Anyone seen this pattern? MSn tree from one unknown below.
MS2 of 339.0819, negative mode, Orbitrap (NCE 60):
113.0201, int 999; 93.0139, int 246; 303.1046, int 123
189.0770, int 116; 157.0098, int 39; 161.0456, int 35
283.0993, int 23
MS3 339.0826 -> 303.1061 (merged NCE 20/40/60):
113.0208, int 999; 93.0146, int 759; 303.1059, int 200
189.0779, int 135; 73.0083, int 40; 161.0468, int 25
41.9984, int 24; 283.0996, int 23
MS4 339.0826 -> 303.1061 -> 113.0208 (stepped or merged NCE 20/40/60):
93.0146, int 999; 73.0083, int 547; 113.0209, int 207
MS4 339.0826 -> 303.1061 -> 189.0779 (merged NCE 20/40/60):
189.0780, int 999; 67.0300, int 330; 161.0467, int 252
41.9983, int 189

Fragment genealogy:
C15H14ClF2N4O- -(ClH)-> C15H13F2N4O- -(C9H10N4O)-> C6H3F2-
C15H14ClF2N4O- -(ClH)-> C15H13F2N4O- -(C6H4F2)-> C9H9N4O-
Selected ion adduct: [M+Cl]-
So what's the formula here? C15H14F2N4O
Annotated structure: O=C(Nc1cnc(N2CCCC2)nc1)c1cc(F)cc(F)c1
Substance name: 3,5-DIFLUORO-N-[2-(PYRROLIDIN-1-YL)PYRIMIDIN-5-YL]BENZAMIDE
